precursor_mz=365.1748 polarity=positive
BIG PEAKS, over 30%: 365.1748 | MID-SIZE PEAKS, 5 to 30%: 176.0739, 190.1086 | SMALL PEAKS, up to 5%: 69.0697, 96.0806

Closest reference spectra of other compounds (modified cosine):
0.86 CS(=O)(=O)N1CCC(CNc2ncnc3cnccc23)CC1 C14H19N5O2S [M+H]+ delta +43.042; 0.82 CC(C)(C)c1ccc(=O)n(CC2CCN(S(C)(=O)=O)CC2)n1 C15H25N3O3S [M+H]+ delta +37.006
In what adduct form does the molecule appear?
[M+H]+
Neutral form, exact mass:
364.1681
Possible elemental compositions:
C16H24N6O2S (-1.7 ppm), C18H24F4O3 (+3.8 ppm), C15H29Cl2F3N2 (+4.2 ppm), C13H26Cl2N8 (+4.9 ppm); 36 CHNOPSFCl formulas within 5 ppm
Predicted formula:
C16H24N6O2S
Structure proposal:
Cc1cc(C)n(-c2ccnc(NC3CCN(S(C)(=O)=O)CC3C)n2)n1
Instrument:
Orbitrap ID-X
Which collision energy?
NCE 20
